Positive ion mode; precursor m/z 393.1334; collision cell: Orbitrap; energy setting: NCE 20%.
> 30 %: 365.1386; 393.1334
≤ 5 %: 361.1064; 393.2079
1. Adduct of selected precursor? [M+H-H2O]+
2. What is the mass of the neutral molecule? 410.1366
3. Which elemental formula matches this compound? C23H22O7
4. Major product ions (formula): 365.1386 C22H21O5+, 361.1064 C22H17O5+
5. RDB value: 13
